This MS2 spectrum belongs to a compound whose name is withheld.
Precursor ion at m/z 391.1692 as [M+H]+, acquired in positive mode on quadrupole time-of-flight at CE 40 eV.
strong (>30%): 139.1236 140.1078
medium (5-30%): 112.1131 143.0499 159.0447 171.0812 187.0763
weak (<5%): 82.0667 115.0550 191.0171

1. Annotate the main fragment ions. 171.0812 C12H11O+; 143.0499 C10H7O+; 140.1078 C8H14NO+; 139.1236 C8H15N2+; 112.1131 C7H14N+
2. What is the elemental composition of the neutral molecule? C20H26N2O4S
3. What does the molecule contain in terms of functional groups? lactam, sulfonamide, benzene ring
4. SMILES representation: CCOc1ccc(S(=O)(=O)NCC(C)N2CCCCC2=O)c2ccccc12
